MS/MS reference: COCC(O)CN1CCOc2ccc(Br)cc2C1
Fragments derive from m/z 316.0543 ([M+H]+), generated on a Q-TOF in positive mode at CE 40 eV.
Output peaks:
74.0608 / 6.3, 82.0657 / 8.0, 98.0605 / 21.4, 100.0768 / 63.1, 114.0930 / 4.8, 132.0578 / 20.3, 132.1027 / 100.0, 134.0734 / 22.3, 160.0767 / 4.7, 184.9605 / 14.9, 212.9921 / 5.5, 240.0026 / 57.0, 242.0197 / 4.5, 266.0177 / 14.4, 284.0286 / 6.8, 316.0556 / 5.0
